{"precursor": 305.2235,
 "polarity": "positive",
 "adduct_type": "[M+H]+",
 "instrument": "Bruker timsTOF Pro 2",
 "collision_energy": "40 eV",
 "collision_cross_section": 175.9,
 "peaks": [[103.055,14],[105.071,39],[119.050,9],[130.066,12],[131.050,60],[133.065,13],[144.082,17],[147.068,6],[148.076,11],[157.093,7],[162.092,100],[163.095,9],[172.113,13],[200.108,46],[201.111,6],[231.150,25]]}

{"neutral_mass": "304.2151", "formula": "C18H28N2O2", "smiles": "CNC(=O)c1cccc(CCNC2CC(C)(C)OC2(C)C)c1", "name": "N-methyl-3-{2-[(2,2,5,5-tetramethyloxolan-3-yl)amino]ethyl}benzamide"}
